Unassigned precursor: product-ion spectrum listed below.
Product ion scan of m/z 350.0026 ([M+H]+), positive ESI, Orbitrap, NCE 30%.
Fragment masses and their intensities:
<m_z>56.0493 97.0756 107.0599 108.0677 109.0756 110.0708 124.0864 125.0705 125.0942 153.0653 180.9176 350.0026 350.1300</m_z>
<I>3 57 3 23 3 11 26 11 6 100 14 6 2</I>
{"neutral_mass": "348.9958", "fragments": "153.0653 C7H9N2O2+; 124.0864 C6H10N3+; 97.0756 C5H9N2+", "formula": "C11H12ClN3O4S2", "smiles": "Cc1c(C(NS(=O)(=O)c2ccc(Cl)s2)C(=O)O)cnn1C"}
